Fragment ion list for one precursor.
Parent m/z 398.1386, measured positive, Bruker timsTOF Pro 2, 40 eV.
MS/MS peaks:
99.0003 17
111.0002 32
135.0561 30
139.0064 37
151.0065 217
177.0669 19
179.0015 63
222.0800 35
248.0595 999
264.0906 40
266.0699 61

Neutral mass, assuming [M+H]+: 398.1386 - 1.0073 = 397.1313 Da.
Elemental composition C20H20ClN5O2 (+1.9 ppm, RDBE 13), picked from 136 formulas within 10 ppm.
Formulas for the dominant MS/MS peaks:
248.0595 C12H11ClN3O+, loss of C8H10N2O
222.0800 C11H13ClN3+, loss of C9H8N2O2
111.0002 C6H4Cl+, loss of C14H17N5O2
Assign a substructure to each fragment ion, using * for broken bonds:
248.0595 *C(=O)c1nc(CCC)n(-c2ccccc2Cl)n1
222.0800 *c1nc(CCC)n(-c2ccccc2Cl)n1
111.0002 *c1ccccc1Cl
The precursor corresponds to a C20H20ClN5O2 species with structure CCCc1nc(C(=O)N2CCOc3ncc(C)cc32)nn1-c1ccccc1Cl.
